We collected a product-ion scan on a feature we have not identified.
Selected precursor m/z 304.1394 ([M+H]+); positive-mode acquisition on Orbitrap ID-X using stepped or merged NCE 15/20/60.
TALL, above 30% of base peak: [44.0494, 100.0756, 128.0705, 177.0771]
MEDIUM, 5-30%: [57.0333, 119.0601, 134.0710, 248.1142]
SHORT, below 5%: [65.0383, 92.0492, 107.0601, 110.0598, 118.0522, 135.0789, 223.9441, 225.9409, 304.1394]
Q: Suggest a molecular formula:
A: C14H17N5O3
Q: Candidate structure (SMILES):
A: CCC(=O)NC(C)C(=O)Nc1cccc(-c2n[nH]c(=O)[nH]2)c1
